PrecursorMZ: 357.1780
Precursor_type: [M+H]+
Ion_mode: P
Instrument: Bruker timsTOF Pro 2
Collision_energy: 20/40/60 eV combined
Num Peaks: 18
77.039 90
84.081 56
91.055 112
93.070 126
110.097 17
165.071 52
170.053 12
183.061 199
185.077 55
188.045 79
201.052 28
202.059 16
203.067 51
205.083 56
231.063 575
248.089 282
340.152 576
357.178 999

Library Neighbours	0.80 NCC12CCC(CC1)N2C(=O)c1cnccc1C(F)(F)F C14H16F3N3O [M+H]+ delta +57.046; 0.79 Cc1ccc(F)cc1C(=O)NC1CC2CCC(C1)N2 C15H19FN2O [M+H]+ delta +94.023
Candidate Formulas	C12H25FN4O7 (0.0 ppm), C21H22F2N2O (+2.0 ppm), C17H31Cl2FO2 (+6.2 ppm); 55 CHNOPSFCl formulas within 10 ppm
Formula	C21H22F2N2O
Fragments	340.152 C21H20F2NO+; 248.089 C14H12F2NO+; 231.063 C14H9F2O+
Neutral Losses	H3N (ammonia) to 340.152
Diagnostic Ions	84.081 = tetrahydropyridinium (piperidine type); 77.039 = phenyl
Smiles	Cc1cc(F)ccc1-c1ccc(C(=O)NC2CC3CCC(C2)N3)cc1F
